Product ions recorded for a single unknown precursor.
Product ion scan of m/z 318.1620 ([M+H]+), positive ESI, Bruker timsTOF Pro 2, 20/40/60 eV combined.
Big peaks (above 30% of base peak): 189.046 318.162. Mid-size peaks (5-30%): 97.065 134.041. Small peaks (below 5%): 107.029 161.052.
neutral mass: 317.1540
precursor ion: C17H21FN3O2+
fragments: 189.046 C10H6FN2O+; 161.052 C9H6FN2+; 97.065 C6H9O+
formula: C17H20FN3O2
smiles: CN(CC1CCCOC1)C(=O)c1cncn1-c1ccc(F)cc1
name: 1-(4-fluorophenyl)-N-methyl-N-[(oxan-3-yl)methyl]-1H-imidazole-5-carboxamide
